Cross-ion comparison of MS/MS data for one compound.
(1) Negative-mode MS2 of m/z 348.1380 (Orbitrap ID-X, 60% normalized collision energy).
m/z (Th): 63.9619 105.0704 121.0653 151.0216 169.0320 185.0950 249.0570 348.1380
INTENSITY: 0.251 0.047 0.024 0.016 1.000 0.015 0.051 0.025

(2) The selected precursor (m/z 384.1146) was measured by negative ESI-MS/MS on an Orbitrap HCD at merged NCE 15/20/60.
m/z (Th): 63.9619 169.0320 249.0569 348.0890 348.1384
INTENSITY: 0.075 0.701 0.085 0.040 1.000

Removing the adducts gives 349.1453 from 348.1380 as [M-H]-, 349.1452 from 384.1146 as [M+Cl]-.
{"formula": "C17H23N3O3S", "fragments": "from the [M-H]- precursor, 105.0704 C8H9-; 63.9619 O2S-", "smiles": "Cc1ccc(C)c(S(=O)(=O)Nc2cnn(CC3CCOCC3)c2)c1"}
